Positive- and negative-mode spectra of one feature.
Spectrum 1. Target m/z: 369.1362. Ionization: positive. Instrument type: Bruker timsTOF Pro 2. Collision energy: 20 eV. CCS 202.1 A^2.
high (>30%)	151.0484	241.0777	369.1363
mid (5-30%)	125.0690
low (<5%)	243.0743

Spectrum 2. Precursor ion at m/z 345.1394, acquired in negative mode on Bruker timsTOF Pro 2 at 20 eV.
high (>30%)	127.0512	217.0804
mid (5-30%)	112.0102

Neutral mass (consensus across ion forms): 346.1470 from 369.1362 as [M+Na]+; 346.1467 from 345.1394 as [M-H]-
Question: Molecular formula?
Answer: C17H22N4O2S
Question: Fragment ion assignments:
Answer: from the [M-H]- precursor, 217.0804 C12H13N2S-, 127.0512 C5H7N2O2-, 112.0102 C4H4N2S-
Question: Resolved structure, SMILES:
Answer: CC(=O)NCCNC(=O)Nc1nc(C)c(Cc2cccc(C)c2)s1
